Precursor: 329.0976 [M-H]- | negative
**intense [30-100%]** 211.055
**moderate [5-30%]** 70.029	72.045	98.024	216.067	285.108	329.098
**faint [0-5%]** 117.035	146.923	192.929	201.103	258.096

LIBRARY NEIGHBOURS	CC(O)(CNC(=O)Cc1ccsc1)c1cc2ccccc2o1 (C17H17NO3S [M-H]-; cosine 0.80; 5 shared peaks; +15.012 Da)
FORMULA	C17H18N2O3S
FRAGMENTS	285.108 C16H17N2OS-, 216.067 C12H10NO3-, 211.055 C9H11N2O2S-, 98.024 C4H4NO2-, 72.045 C3H6NO-
SMILES	CC(O)(CNC(=O)NCc1cccs1)c1cc2ccccc2o1
INSTRUMENT	Orbitrap ID-X
COLLISION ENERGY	15% (normalized)
